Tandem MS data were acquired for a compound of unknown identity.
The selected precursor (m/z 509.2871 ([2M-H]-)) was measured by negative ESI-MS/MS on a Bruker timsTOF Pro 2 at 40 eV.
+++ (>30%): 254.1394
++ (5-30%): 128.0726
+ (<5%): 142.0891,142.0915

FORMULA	C13H21NO4
SMILES	C1CC1CC(CNC(=O)C1CCCOC1)C(=O)O
